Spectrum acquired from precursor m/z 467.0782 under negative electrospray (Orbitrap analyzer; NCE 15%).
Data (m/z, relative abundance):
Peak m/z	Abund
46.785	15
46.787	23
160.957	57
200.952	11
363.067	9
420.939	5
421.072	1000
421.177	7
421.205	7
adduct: [M+HCOO]-
neutral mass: 422.0800
formula: C20H20Cl2N2O4
precursor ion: C21H21Cl2N2O6-
fragments: 421.072 C20H19Cl2N2O4-, 160.957 C6H3Cl2O-
smiles: CN1C(=O)C(C)(C)COc2cc(NC(=O)COc3ccc(Cl)cc3Cl)ccc21
